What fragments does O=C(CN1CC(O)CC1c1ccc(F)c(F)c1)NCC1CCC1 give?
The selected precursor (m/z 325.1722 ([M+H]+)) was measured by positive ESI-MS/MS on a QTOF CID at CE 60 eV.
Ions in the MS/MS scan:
(127.0360 1.00) C7H5F2+;(164.0438 0.11) C10H6F2+;(165.0513 0.10) C10H7F2+;(145.0454 0.09);(151.0360 0.08) C9H5F2+;(179.0549 0.07) C10H7F2N+;(101.0205 0.06);(180.0623 0.05) C10H8F2N+;
(167.0678 0.05) C10H9F2+;(107.0298 0.04);(153.0482 0.03);(133.0454 0.03)
CCS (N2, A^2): 178.3
